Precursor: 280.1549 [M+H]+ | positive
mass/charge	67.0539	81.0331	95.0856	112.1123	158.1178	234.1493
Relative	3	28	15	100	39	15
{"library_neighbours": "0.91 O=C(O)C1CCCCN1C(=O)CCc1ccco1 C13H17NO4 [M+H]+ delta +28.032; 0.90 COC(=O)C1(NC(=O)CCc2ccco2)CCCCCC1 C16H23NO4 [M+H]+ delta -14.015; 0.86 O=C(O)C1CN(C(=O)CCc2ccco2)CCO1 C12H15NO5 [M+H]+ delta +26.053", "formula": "C15H21NO4", "smiles": "C1(NC(=O)CCc2ccco2)(C(=O)O)CCCCCC1", "instrument": "Bruker timsTOF Pro 2", "collision_energy": "stepped 20/40/60 eV", "ccs": "159.9"}
